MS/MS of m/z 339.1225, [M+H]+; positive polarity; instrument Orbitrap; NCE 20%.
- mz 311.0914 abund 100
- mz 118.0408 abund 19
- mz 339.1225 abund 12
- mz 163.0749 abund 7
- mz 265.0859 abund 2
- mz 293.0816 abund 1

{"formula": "C20H18O5", "precursor_ion": "C20H19O5+", "smiles": "CCOC(=O)c1ccc(COc2ccc3c(C)cc(=O)oc3c2)cc1"}
